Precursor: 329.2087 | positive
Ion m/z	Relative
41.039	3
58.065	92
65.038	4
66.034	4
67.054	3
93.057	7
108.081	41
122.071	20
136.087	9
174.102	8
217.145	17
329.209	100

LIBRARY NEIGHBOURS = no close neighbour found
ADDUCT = [M+H]+
FORMULA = C17H24N6O
SMILES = Cc1ccc(N2CC3CN(Cc4nc(C(C)C)no4)CC3C2)nn1
INSTRUMENT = Orbitrap ID-X, MSn scans merged into one pseudo-MS2
COLLISION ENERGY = NCE 20/30/40/45/60 merged
